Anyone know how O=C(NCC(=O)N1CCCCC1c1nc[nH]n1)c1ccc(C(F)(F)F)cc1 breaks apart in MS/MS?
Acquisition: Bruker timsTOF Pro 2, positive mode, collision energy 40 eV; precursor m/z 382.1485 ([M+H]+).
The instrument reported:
- minor (below 5%): 136.0872 [C7H10N3+]; 145.0267 [C7H4F3+]; 193.1089 [C9H13N4O+]; 202.0480 [C9H7F3NO+]
- moderate (5-30%): 70.0403 [C2H4N3+]
- major (above 30% of base peak): 84.0810 [C5H10N+]; 153.1141; 173.0216 [C8H4F3O+]
CCS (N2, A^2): 189.7
